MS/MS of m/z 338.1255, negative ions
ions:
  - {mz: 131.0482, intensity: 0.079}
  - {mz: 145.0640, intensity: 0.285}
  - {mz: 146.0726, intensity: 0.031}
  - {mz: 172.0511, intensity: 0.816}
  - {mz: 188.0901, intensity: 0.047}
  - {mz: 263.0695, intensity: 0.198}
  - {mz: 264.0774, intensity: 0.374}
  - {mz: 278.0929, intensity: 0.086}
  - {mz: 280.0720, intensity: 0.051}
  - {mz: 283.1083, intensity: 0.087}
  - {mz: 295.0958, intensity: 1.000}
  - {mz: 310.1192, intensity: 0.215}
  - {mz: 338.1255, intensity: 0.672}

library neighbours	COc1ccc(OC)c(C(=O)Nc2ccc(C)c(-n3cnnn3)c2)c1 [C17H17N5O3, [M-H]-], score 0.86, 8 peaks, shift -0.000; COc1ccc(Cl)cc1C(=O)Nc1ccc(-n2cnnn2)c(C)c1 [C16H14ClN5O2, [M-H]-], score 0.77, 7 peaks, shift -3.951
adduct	[M-H]-
formula	C17H17N5O3
smiles	c1cc(NC(=O)c2cccc(OC)c2OC)cc(-n2cnnn2)c1C
instrument	Orbitrap ID-X
collision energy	20% (normalized)
